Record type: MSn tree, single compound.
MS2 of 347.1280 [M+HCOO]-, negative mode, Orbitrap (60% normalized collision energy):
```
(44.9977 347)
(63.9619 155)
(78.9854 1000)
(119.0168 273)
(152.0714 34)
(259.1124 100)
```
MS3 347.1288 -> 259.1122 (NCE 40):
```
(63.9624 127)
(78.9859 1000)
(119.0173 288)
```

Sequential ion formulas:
C14H23N2O6S- -(C3H4O3)-> C11H19N2O3S-
Which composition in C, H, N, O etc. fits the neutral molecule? C13H22N2O4S
Inferred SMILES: CC(=O)N1CCCCC1C(=O)NCC1(S(C)(=O)=O)CC1
